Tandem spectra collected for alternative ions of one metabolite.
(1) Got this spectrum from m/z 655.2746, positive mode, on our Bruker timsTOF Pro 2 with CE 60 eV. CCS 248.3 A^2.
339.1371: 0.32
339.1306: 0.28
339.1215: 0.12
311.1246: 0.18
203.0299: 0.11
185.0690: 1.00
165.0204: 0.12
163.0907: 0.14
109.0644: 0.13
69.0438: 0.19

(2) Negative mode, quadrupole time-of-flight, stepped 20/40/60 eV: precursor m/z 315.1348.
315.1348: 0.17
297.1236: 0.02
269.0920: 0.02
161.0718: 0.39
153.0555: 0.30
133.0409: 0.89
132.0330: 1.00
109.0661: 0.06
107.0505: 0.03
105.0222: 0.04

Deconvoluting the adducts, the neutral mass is 316.1427 from 655.2746 as [2M+Na]+; 316.1421 from 315.1348 as [M-H]-.
Molecular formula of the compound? C17H20N2O4
MS2 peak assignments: from the [2M+Na]+ precursor, 185.0690 C9H10N2NaO+, 109.0644 C7H9O+
Write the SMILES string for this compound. C(C(=O)Nc1cc(C#N)ccc1OCC)C1(C(=O)O)CCCC1
